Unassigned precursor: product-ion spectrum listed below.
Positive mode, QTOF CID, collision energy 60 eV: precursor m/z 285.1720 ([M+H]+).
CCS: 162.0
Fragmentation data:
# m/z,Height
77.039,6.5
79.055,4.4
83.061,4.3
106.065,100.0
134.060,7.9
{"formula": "C16H20N4O", "smiles": "Cn1ccnc1C1CCCN1Cc1ccc(C(N)=O)cc1"}
